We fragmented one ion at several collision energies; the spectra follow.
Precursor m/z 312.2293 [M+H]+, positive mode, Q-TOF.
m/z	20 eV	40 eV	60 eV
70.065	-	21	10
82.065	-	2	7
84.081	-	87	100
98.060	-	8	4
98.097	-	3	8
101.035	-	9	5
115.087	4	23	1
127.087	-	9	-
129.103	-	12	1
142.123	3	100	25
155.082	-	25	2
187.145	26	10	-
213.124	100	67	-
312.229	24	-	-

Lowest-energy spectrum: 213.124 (C10H17N2O3+) on top. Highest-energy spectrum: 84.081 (C5H10N+) on top.
FORMULA: C16H29N3O3
SMILES: CC1COC(C)(C)CN1CC(=O)NC(=O)NC1CCCCC1
NAME: 1-cyclohexyl-3-{2-[(5S)-2,2,5-trimethylmorpholin-4-yl]acetyl}urea
